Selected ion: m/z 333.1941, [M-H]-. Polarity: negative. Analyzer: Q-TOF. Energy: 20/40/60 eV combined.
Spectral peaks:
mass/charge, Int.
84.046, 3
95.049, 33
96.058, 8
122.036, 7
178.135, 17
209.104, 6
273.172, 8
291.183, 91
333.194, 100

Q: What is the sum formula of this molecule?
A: C17H26N4O3
Q: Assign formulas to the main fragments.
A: 291.183 C15H23N4O2-, 273.172 C15H21N4O-, 178.135 C10H16N3-, 96.058 C4H6N3-, 95.049 C6H7O-
Q: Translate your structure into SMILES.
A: CC(=O)N1CC(O)CC1C(=O)Nc1cc(C)n(C2CCCCC2)n1
